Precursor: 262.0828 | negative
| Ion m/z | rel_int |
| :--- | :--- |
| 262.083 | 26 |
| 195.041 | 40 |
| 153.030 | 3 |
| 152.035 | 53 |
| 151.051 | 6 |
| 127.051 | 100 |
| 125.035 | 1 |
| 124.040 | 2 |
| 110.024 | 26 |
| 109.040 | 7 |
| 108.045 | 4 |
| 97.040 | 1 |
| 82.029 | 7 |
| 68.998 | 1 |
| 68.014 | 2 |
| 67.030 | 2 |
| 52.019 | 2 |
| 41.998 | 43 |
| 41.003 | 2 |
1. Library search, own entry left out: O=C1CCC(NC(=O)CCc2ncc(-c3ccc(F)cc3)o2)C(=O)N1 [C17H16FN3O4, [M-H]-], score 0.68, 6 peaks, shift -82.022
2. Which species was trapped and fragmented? [M-H]-
3. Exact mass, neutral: 263.0906
4. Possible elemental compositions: C8H17F3NO3P (+1.0 ppm), C7H14ClN7O2 (+1.2 ppm), C12H13N3O4 (-2.0 ppm), C7H13F4N3O3 (+2.9 ppm), C13H14FN3S (+3.2 ppm); 9 CHNOPSFCl formulas within 5 ppm
5. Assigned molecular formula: C12H13N3O4
6. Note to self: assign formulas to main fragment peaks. 127.051 C5H7N2O2-; 110.024 C5H4NO2-; 41.998 CNO-
7. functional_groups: amide; imide
8. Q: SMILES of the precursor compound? O=C1CCC(NC(=O)c2conc2C2CC2)C(=O)N1
9. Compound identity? 3-cyclopropyl-N-(2,6-dioxopiperidin-3-yl)-1,2-oxazole-4-carboxamide
10. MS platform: Orbitrap ID-X
11. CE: NCE 15/20/60 merged
